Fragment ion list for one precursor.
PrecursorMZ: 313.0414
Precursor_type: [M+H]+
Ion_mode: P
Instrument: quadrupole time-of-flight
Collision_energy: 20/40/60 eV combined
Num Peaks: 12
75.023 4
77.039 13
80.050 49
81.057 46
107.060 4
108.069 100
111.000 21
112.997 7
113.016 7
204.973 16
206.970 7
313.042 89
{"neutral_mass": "312.0335", "fragments": "204.973 C7H6ClO3S+; 113.016 C6H6Cl+; 111.000 C6H4Cl+; 108.069 C6H8N2+; 107.060 C6H7N2+; 80.050 C5H6N+; 77.039 C6H5+; 75.023 C6H3+", "formula": "C13H13ClN2O3S", "groups": "methoxy, aniline nitrogen, sulfonamide, benzene ring, pyridine, aryl chloride", "smiles": "S(=O)(=O)(Nc1cccc(C)n1)c1cc(Cl)ccc1OC"}
